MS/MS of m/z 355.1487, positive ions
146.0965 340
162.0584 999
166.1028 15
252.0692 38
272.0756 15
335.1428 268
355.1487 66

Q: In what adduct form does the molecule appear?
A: [M+H]+
Q: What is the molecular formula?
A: C17H23FN2O3S
Q: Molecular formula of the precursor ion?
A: C17H24FN2O3S+
Q: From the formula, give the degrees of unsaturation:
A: 7
Q: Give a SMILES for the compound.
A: CS(=O)(=O)N1CCCCC1C(=O)N1CCC(F)(c2ccccc2)C1
Q: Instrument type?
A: Orbitrap ID-X
Q: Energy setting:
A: NCE 15
